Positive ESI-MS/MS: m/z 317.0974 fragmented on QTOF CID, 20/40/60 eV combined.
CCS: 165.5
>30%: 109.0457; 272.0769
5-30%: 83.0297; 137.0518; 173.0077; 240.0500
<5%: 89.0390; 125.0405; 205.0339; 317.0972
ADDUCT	[M+H]+
FORMULA	C13H17FN2O4S
SMILES	COC1CC(C(N)=O)N(S(=O)(=O)c2cc(C)ccc2F)C1
